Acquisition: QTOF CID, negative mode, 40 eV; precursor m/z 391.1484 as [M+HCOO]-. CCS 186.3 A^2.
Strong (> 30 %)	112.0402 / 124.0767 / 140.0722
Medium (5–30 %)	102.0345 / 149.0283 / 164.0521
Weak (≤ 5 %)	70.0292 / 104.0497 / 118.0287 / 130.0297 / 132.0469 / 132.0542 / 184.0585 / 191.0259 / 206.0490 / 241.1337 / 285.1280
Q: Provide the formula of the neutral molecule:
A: C16H21F3N2O3
Q: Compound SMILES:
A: COc1ccc(C(NC(=O)NCCC2(O)CCC2)C(F)(F)F)cc1
